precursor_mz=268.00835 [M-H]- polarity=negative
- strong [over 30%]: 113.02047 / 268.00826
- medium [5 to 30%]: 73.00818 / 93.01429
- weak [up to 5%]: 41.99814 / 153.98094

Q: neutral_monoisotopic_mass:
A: 269.0167
Q: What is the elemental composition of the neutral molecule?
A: C11H6ClF2N3O
Q: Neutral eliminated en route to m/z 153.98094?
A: C6H4F2
Q: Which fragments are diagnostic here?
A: 41.99814 = cyanate
Q: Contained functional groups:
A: amide, benzene ring, pyrimidine, aryl fluoride, aryl chloride
Q: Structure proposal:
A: O=C(Nc1cnc(Cl)nc1)c1ccc(F)c(F)c1
Q: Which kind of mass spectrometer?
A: Orbitrap ID-X, MSn scans merged into one pseudo-MS2
Q: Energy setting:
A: NCE 20/40/45/60 merged
